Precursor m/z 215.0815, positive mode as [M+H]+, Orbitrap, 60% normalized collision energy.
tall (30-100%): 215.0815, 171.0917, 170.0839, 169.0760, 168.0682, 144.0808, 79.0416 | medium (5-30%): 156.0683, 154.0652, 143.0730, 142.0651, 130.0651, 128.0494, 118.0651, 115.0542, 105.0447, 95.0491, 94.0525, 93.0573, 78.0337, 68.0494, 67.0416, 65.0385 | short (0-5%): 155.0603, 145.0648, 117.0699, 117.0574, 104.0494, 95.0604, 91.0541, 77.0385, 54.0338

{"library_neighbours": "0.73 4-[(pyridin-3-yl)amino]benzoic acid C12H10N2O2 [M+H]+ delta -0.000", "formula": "C12H10N2O2", "precursor_ion": "C12H11N2O2+", "rdbe": "9", "smiles": "O=C(O)c1cccc(Nc2ccncc2)c1"}
